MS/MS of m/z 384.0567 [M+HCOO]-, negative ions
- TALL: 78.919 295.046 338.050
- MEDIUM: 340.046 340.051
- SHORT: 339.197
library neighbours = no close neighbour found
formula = C14H18BrN3O2
name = 3-[2-(3-bromo-4-methylphenyl)acetamido]pyrrolidine-1-carboxamide
smiles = Cc1ccc(CC(=O)NC2CCN(C(N)=O)C2)cc1Br
instrument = Bruker timsTOF Pro 2
collision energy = 20/40/60 eV combined
ccs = 183.2
